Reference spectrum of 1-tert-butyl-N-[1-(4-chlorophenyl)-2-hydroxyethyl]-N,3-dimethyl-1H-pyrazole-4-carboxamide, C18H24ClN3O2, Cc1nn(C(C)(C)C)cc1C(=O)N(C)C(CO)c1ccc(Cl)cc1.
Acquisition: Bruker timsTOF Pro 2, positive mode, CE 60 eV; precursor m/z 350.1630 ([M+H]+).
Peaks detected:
1) 75.023/0.03
2) 77.038/0.04
3) 82.028/0.10
4) 82.053/0.03
5) 83.060/0.18
6) 91.054/0.25
7) 101.039/0.21
8) 102.046/0.30
9) 109.040/1.00
10) 113.015/0.04
11) 119.049/0.03
12) 120.057/0.03
13) 125.016/0.03
14) 137.015/0.31
15) 140.082/0.08
Ion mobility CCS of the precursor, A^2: 189.0
